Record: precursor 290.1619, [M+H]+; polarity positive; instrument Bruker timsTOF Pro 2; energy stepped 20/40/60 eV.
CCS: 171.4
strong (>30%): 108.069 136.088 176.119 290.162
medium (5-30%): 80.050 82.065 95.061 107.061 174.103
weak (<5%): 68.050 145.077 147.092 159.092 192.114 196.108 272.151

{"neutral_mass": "289.1539", "formula": "C14H19N5O2", "name": "(3R,4R)-4-[(1-methyl-1H-pyrazol-4-yl)oxy]-1-[(5-methylpyrimidin-2-yl)methyl]pyrrolidin-3-ol", "smiles": "Cc1cnc(CN2CC(O)C(Oc3cnn(C)c3)C2)nc1"}
